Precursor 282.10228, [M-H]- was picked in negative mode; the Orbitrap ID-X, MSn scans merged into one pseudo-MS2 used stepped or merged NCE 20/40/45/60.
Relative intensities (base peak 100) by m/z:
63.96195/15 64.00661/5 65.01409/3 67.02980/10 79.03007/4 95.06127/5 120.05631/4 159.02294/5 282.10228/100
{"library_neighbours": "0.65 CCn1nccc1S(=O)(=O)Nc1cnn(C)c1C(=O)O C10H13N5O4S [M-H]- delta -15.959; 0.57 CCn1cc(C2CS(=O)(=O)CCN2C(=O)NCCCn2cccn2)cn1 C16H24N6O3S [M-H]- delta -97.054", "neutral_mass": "283.1103", "formula": "C11H17N5O2S", "fragments": "159.02294 C5H7N2O2S-, 95.06127 C5H7N2-, 67.02980 C3H3N2-, 64.00661 C3N2-, 63.96195 O2S-", "smiles": "CCn1cc(S(=O)(=O)Nc2c(C)c(C)nn2C)cn1"}
